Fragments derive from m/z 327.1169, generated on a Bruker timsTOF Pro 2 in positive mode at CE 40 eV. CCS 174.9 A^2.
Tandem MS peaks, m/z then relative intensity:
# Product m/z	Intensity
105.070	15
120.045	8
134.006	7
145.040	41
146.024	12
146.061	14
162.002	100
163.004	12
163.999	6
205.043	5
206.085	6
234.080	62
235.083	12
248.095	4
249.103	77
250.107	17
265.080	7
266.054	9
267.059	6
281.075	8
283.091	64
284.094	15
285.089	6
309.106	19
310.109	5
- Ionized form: [M+H]+
- Formula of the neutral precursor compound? C18H18N2O2S
- Tentative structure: Cc1cccc(-n2c(SCCO)nc3ccccc3c2=O)c1C
